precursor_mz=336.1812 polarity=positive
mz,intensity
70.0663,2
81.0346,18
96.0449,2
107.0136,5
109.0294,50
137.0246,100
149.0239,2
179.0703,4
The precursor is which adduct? [M+H]+
Predicted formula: C18H25NO5
Resolved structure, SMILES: CCCOc1ccc(C(=O)N2CCC(C(=O)O)C2)cc1OCCC
MS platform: Bruker timsTOF Pro 2
Collision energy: 60 eV
CCS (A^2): 188.2
